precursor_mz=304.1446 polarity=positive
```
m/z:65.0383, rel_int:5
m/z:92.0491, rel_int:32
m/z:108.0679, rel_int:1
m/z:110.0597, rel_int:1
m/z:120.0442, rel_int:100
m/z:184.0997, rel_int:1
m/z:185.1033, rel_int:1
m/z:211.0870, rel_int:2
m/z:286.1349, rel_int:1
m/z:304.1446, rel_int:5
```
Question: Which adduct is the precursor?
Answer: [M+H]+
Question: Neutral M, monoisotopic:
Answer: 303.1372
Question: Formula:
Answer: C19H17N3O
Question: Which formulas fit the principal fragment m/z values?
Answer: 120.0442 C7H6NO+; 92.0491 C6H6N+
Question: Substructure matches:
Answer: amide, aniline nitrogen, benzene ring
Question: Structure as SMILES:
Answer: Nc1ccccc1C(=O)Nc1ccc(Nc2ccccc2)cc1
Question: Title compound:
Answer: 2-amino-N-(4-anilinophenyl)benzamide
Question: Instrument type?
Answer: Orbitrap ID-X
Question: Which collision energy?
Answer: stepped or merged NCE 15/20/60
